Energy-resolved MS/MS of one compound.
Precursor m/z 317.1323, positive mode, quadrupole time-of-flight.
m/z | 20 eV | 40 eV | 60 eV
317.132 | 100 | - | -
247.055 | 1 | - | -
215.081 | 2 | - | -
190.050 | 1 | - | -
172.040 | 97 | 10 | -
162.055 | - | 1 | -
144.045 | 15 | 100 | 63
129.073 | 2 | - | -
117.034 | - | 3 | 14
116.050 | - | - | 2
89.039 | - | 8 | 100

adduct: [M+H]+
formula: C17H20N2O2S
smiles: c1cccc2cc(C(=O)N3CCSC(C(C)C)C3)[nH]c(=O)c12
